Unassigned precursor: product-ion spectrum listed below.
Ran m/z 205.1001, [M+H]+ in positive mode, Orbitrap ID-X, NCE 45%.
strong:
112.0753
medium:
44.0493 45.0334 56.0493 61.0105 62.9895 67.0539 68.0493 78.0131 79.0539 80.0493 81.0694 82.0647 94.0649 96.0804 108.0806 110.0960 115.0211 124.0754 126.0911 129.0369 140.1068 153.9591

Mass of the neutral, [M+H]+ basis: 205.1001 - 1.0073 = 204.0928 Da
Q: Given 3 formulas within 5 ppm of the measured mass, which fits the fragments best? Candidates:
C8H16N2O2S -2.1 ppm, 95%
C6H10F2N6 -3.3 ppm, 43%
C8H13F5 -4.5 ppm, 0%
Only C8H16N2O2S explains m/z 112.0753, assigning it to C6H10NO+; C6H10F2N6 does not.
With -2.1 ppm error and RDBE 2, C8H16N2O2S fits the fragments better than the alternatives.
Given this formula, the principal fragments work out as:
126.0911 C7H12NO+, loss of CH5NOS
112.0753 C6H10NO+, loss of C2H7NOS
110.0960 C7H12N+, loss of CH5NO2S
108.0806 C7H10N+, loss of CH7NO2S
94.0649 C6H8N+, loss of C2H9NO2S
82.0647 C5H8N+, loss of C3H9NO2S
79.0539 C6H7+, loss of C2H10N2O2S
62.9895 CH3OS+, loss of C7H14N2O
44.0493 C2H6N+, loss of C6H11NO2S
Answer: C8H16N2O2S, N=S1(=O)CCC2(CC1)CNCCO2
